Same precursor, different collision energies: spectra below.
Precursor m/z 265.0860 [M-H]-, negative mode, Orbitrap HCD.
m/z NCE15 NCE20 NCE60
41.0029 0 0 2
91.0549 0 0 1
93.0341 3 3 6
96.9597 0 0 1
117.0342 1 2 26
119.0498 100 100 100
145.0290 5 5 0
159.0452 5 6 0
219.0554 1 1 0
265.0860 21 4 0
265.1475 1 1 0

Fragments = 119.0498 C8H7O-; 117.0342 C8H5O-
Formula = C17H14O3
Class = Hydroxycinnamic acids and derivatives
Name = 2-HBA
Smiles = O=C(C=Cc1ccccc1O)C=Cc1ccccc1O
